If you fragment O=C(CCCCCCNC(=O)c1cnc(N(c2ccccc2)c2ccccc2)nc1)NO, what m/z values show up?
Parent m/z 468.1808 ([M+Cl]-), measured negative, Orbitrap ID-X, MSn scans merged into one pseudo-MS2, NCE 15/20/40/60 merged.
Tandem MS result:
strong (>30%): 168.082 432.203
medium (5-30%): 41.998 95.025 117.046 246.103
weak (<5%): 92.050 185.093 264.114 468.179
